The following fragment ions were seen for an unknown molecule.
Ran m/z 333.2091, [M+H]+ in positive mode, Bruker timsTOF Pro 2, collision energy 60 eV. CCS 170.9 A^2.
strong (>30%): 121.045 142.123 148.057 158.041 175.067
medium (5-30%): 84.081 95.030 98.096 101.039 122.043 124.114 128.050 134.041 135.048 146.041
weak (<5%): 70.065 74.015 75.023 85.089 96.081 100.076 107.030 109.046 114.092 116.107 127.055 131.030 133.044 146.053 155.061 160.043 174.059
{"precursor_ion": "C18H26FN4O+", "fragments": "175.067 C10H8FN2+, 158.041 C10H5FN+, 142.123 C8H16NO+", "formula": "C18H25FN4O", "smiles": "CC1CN(CCNCc2c[nH]nc2-c2ccc(F)cc2)CC(C)O1"}
